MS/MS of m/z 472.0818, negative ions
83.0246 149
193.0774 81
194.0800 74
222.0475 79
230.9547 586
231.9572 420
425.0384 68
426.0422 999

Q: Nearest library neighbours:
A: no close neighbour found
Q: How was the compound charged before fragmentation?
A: [M+Cl]-
Q: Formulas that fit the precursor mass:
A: C22H17F2N5OS (+0.5 ppm), C15H25FN5O3PS2 (+0.8 ppm), C20H19F3N3O3P (+1.8 ppm), C18H25F2NO5S2 (-4.2 ppm), C15H22Cl2FN7O3 (-4.9 ppm); 122 CHNOPSFCl formulas within 5 ppm
Q: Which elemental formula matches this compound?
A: C22H17F2N5OS
Q: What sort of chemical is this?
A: Phenylpropanes
Q: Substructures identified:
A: alcohol, nitrile, benzene ring, thiazole, aryl fluoride
Q: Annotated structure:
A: CC(c1nc(-c2ccc(C#N)cc2)cs1)C(O)(Cn1cncn1)c1ccc(F)cc1F
Q: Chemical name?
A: Ravuconazole
Q: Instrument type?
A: Orbitrap ID-X
Q: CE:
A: merged NCE 15/20/60
